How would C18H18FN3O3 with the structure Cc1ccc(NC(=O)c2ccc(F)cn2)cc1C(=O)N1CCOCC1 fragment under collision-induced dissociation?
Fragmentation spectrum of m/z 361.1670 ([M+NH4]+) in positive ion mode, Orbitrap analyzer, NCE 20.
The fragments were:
(257.0717 1000) <C14H10FN2O2+>
(283.1232 47)
(344.1400 946) <C18H19FN3O3+>
